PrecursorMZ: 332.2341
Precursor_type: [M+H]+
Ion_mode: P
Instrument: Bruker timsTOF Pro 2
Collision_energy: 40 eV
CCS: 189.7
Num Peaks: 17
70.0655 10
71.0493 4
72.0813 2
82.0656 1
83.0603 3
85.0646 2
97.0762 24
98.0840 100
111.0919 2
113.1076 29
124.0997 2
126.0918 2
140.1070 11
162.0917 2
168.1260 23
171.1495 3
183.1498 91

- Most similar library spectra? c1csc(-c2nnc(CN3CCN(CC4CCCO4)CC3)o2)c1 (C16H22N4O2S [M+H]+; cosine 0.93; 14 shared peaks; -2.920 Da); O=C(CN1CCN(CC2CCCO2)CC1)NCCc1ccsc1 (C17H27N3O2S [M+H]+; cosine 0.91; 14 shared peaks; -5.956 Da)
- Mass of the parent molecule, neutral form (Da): 331.2260
- Formula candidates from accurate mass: C16H30FN3O3 (-0.9 ppm), C19H29N3O2 (+2.6 ppm), C9H27F2N9O2 (+3.8 ppm), C14H30ClN7 (+5.1 ppm); 14 CHNOPSFCl formulas within 10 ppm
- what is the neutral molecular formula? C19H29N3O2
- Output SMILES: C1(CN2CCN(CCC(=O)Nc3ccccc3C)CC2)CCCO1
